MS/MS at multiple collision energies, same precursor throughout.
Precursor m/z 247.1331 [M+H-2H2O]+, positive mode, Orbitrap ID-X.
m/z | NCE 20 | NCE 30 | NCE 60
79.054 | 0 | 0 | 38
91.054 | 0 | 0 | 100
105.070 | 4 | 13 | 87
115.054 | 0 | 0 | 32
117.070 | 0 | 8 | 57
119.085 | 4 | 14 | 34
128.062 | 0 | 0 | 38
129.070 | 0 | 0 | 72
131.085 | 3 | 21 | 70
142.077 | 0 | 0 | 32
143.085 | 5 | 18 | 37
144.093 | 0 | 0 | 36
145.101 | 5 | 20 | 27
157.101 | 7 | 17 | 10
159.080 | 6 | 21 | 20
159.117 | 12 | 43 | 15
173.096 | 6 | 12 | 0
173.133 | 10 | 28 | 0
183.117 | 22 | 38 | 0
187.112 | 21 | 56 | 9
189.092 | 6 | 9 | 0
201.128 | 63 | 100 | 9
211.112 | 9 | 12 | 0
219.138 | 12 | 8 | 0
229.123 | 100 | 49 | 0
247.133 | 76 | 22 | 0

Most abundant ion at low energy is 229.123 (C15H17O2+); at high energy it is 91.054 (C7H7+).
Question: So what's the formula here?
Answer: C15H22O5
Question: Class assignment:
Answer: Prenol lipids / Terpene lactones
Question: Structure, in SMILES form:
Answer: O=C(O)CCC1C(C)CCC2C(=C)C(=O)OC2C1(C)O
